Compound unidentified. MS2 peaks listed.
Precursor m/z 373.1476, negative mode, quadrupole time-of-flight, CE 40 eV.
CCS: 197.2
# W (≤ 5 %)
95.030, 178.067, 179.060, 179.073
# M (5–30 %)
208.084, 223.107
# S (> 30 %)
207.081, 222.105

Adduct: [M-H]-
Neutral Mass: 374.1543
Precursor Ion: C22H18FN4O-
Fragments: 95.030 C6H4F-
Formula: C22H19FN4O
Rdbe: 15
Groups: amide, benzene ring, pyridine, pyrazole, aryl fluoride
Smiles: Cc1nn(C)c2nc(-c3ccccc3)cc(C(=O)NCc3ccc(F)cc3)c12
